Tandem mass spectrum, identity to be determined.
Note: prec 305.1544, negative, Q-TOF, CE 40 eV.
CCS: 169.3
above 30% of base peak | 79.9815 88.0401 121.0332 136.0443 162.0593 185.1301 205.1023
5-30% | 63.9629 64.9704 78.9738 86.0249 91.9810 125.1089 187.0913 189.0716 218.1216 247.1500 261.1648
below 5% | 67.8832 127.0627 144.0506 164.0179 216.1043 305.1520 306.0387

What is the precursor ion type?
[M-H]-
What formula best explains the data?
C13H26N2O4S
Can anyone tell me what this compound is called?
2-{[1-(butane-1-sulfonyl)azepan-4-yl](methyl)amino}acetic acid
Output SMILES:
C1CC(N(C)CC(=O)O)CCCN1S(=O)(=O)CCCC
